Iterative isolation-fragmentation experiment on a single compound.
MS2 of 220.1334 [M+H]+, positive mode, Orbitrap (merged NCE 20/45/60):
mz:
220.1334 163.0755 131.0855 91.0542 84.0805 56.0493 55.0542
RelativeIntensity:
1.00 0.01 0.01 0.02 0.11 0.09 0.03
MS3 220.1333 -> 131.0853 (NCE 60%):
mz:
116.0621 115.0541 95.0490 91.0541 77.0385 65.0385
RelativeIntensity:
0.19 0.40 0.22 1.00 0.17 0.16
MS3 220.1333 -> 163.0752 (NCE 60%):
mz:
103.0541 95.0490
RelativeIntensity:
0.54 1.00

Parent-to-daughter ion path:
C13H18NO2+ -(C3H7NO2)-> C10H11+
C13H18NO2+ -(C3H7N)-> C10H11O2+
FORMULA: C13H17NO2
SMILES: COC(=O)c1ccc(C2CCNCC2)cc1
